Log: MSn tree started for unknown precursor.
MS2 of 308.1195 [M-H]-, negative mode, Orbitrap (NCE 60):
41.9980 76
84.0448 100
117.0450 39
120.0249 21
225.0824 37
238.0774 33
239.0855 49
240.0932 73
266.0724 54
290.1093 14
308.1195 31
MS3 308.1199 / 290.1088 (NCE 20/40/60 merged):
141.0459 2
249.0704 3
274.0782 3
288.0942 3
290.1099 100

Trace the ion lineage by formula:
C18H15FN3O-, minus H2O gives C18H13FN3-
Q: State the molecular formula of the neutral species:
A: C18H16FN3O
Q: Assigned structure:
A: Cc1ccn2c(NC(=O)C3CC3)c(-c3ccc(F)cc3)nc2c1
Q: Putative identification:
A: N-[2-(4-fluorophenyl)-7-methylimidazo[1,2-a]pyridin-3-yl]cyclopropanecarboxamide
